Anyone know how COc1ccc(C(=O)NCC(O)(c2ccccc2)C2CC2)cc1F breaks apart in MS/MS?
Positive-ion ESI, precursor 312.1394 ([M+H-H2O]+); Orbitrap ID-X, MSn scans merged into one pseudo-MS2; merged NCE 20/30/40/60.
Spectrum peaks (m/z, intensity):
51.0229 / 10% | 75.0228 / 29% | 77.0384 / 12% | 82.0212 / 6% | 95.0291 / 6% |
95.0490 / 15% | 97.0446 / 7% | 110.0161 / 18% | 113.0396 / 16% | 153.0345 / 100%
